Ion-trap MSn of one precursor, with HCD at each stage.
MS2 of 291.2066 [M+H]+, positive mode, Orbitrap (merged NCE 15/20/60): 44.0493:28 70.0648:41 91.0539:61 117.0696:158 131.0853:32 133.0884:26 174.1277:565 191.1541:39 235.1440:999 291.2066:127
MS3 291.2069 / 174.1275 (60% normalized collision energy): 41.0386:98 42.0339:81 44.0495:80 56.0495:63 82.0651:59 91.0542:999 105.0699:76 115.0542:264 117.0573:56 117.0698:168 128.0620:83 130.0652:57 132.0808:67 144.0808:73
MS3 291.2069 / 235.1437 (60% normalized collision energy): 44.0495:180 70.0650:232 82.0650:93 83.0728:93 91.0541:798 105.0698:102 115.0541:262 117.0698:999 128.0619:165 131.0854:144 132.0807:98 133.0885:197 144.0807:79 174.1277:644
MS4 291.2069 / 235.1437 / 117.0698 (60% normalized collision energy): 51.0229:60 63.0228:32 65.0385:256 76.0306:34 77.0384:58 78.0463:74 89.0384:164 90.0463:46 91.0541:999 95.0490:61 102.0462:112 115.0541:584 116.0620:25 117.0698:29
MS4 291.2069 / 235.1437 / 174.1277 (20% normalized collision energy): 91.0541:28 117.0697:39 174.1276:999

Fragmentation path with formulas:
C17H27N2O2+, minus C5H11NO2 gives C12H16N+
C17H27N2O2+, minus C4H8 gives C13H19N2O2+, minus C4H10N2O2 gives C9H9+
C17H27N2O2+, minus C4H8 gives C13H19N2O2+, minus CH3NO2 gives C12H16N+
{"formula": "C17H26N2O2", "smiles": "CN1CC(NC(=O)OC(C)(C)C)CC(c2ccccc2)C1"}
